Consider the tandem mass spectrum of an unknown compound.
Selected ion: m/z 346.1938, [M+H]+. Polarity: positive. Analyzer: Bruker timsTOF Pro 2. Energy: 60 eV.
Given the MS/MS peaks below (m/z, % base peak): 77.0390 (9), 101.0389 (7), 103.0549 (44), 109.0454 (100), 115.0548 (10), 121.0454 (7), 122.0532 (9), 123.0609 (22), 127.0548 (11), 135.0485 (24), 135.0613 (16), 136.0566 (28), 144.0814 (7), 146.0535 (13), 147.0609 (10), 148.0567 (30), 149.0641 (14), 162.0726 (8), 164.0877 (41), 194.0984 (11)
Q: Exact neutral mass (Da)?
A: 345.1853
Q: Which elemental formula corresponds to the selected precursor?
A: C19H25FN3O2+
Q: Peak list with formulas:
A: 164.0877 C10H11FN+; 149.0641 C9H8FN+; 148.0567 C9H7FN+; 136.0566 C8H7FN+; 135.0613 C9H8F+; 135.0485 C8H6FN+; 123.0609 C8H8F+; 109.0454 C7H6F+
Q: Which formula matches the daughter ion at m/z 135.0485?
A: C8H6FN+
Q: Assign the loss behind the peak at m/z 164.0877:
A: C9H14N2O2
Q: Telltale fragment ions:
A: 109.0454 = fluorobenzyl
Q: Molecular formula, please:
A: C19H24FN3O2
Q: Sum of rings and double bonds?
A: 9
Q: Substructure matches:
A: tertiary amine, benzene ring, morpholine, aryl fluoride
Q: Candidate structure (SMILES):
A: Fc1ccccc1C1CN(Cc2noc(C3CCCCC3)n2)CCO1
